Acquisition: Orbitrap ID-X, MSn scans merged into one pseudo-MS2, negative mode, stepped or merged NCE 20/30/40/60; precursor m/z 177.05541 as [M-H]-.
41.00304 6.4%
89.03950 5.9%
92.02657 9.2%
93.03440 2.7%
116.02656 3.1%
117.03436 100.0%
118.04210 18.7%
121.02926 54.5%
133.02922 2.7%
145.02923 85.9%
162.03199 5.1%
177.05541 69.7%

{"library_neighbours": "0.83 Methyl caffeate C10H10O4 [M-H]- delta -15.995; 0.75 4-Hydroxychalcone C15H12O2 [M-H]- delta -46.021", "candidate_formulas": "C8H12F2S (-0.5 ppm), C10H10O3 (-1.7 ppm), C5H11ClN4O (+3.1 ppm)", "formula": "C10H10O3", "smiles": "c1(O)ccc(C=CC(=O)OC)cc1", "name": "Methyl 4-hydroxycinnamate", "reported_from": "Plumeria obtusa, Phellodendron chinense, Phellodendron amurense, Hornstedtia reticulata and others"}
